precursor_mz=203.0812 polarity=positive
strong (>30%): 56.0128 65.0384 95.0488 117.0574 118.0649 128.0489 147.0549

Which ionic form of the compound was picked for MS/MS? [M+H-H2O]+. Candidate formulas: C9H14F2N2S (-0.4 ppm), C11H12N2O3 (-1.4 ppm), C6H13ClN6O (+2.5 ppm); 4 CHNOPSFCl formulas within 5 ppm. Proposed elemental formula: C11H12N2O3. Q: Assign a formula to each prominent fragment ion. 147.0549 C8H7N2O+, 128.0489 C9H6N+, 95.0488 C6H7O+. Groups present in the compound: carboxylic acid, urea, benzene ring. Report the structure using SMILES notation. O=C(O)c1cccc(N2CCCNC2=O)c1. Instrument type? Orbitrap ID-X. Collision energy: NCE 60.
